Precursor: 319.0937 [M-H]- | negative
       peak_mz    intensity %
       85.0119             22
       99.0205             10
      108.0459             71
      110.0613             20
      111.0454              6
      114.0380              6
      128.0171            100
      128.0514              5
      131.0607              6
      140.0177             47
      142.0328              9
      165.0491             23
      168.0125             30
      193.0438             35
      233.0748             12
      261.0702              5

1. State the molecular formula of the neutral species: C13H18F2N2O3S
2. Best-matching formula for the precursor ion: C13H17F2N2O3S-
3. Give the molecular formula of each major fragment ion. 193.0438 C9H9N2OS-; 168.0125 C7H6NO2S-; 165.0491 C8H9N2S-; 142.0328 C6H8NOS-; 140.0177 C6H6NOS-; 128.0171 C5H6NOS-; 110.0613 C6H8NO-; 108.0459 C6H6NO-
4. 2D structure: Cc1sc(=O)n(CC(=O)NC2CCCC(F)(F)C2O)c1C
5. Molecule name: rac-N-[(1R,2S)-3,3-difluoro-2-hydroxycyclohexyl]-2-(4,5-dimethyl-2-oxo-2,3-dihydro-1,3-thiazol-3-yl)acetamide
6. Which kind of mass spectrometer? Bruker timsTOF Pro 2
7. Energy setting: 40 eV
8. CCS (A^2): 167.3
